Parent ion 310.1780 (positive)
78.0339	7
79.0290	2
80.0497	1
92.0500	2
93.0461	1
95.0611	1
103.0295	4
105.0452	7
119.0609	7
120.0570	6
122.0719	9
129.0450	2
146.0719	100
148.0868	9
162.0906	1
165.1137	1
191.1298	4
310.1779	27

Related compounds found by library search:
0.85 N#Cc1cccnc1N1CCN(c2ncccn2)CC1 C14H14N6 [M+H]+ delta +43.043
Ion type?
[M+H]+
Which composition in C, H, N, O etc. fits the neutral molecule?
C16H19N7
What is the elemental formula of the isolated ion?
C16H20N7+
Key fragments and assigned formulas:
148.0868 C8H10N3+, 146.0719 C8H8N3+, 122.0719 C6H8N3+, 119.0609 C7H7N2+, 78.0339 C5H4N+
Connectivity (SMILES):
N#Cc1cccnc1NCCN1CCN(c2ncccn2)CC1
Which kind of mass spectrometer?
Bruker timsTOF Pro 2
CE:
stepped 20/40/60 eV
CCS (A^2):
176.2
